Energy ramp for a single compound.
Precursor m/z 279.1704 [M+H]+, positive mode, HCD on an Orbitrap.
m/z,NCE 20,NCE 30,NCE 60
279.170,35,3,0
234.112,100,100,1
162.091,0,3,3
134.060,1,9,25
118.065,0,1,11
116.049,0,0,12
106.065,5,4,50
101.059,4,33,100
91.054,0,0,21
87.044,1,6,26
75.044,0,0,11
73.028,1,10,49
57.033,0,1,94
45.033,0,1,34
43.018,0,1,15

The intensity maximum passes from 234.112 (C13H16NO3+) at low energy to 101.059 (C5H9O2+) at high energy.
{"fragments": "234.112 C13H16NO3+; 134.060 C8H8NO+; 118.065 C8H8N+; 116.049 C8H6N+; 106.065 C7H8N+; 101.059 C5H9O2+; 91.054 C7H7+; 87.044 C4H7O2+", "formula": "C15H22N2O3", "smiles": "CCNCc1ccccc1NC(=O)C1OCCOC1C"}
